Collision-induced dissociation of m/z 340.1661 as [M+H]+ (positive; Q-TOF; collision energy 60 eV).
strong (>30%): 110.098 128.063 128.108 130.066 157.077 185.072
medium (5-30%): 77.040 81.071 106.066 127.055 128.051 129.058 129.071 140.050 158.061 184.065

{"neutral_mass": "339.1583", "precursor_ion": "C19H22N3O3+", "fragments": "185.072 C11H9N2O+, 157.077 C10H9N2+, 130.066 C9H8N+", "diagnostic_ions": "77.040 = phenyl", "formula": "C19H21N3O3", "rdbe": "11", "groups": "amide; alcohol; benzene ring; pyrrolidine", "smiles": "C1C2CCC(O)C2CN1C(=O)Cn1nc(-c2ccccc2)ccc1=O"}
